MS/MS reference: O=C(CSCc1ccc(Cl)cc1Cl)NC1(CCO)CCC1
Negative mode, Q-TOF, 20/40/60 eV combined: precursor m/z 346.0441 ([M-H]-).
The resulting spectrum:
187.067 1.000
126.093 0.606
156.102 0.485
129.027 0.158
346.045 0.117
98.060 0.084
189.940 0.058
186.058 0.052
